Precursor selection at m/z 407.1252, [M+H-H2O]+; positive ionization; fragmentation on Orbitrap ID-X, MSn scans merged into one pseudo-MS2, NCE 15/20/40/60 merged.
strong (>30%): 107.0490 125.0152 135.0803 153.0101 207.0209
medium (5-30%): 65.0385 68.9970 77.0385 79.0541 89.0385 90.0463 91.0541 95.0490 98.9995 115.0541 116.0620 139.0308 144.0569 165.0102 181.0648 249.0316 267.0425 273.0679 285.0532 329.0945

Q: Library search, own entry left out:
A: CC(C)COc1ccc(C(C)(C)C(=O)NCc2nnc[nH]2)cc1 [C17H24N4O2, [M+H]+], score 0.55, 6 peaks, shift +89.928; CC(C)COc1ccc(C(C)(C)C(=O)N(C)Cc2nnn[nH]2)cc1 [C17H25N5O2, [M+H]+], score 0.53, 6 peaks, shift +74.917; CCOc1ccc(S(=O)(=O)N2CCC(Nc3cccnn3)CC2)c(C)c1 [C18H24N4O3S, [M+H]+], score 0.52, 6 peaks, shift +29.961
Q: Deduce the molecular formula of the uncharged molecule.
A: C21H25ClO7
Q: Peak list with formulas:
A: 207.0209 C11H8ClO2+, 135.0803 C9H11O+, 107.0490 C7H7O+
Q: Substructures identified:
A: alcohol; benzene ring; aryl chloride
Q: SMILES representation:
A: c1cc(Cc2cc(C3(O)OC(CO)C(O)C(O)C3O)ccc2Cl)ccc1OCC
Q: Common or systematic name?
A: Dapagliflozin impurity
